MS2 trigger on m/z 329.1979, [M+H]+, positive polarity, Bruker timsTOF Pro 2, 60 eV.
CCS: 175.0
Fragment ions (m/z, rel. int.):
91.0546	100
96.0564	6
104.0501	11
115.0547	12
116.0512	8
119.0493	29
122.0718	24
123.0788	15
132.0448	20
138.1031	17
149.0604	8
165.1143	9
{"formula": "C18H24N4O2", "groups": "amide, methoxy, benzene ring", "smiles": "COCc1ccccc1C(=O)N1CCn2c(C(C)C)nnc2C1C"}
